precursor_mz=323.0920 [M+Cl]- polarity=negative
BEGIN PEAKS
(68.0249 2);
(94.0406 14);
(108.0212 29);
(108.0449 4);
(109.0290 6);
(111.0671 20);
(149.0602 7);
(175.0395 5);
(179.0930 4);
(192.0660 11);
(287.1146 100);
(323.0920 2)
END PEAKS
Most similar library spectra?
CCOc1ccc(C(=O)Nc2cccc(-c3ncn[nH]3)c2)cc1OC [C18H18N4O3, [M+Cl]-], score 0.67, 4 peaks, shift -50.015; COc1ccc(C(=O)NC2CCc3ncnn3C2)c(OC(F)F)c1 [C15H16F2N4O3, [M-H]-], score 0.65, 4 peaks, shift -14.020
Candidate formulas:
C14H16N4O3 (+1.2 ppm), C11H23ClF2N2S (-4.4 ppm), C8H17N8O2P (+4.8 ppm); 15 CHNOPSFCl formulas within 5 ppm
Neutral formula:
C14H16N4O3
Assign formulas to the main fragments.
287.1146 C14H15N4O3-, 192.0660 C10H10NO3-, 179.0930 C8H11N4O-, 111.0671 C4H7N4-, 108.0449 C6H6NO-, 94.0406 C4H4N3-
Annotated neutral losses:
ClH (hydrogen chloride) to 287.1146
Any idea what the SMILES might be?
n1cn[nH]c1C(C)NC(=O)C1Oc2ccccc2OC1C
Instrument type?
Orbitrap ID-X
Energy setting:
stepped or merged NCE 15/20/60
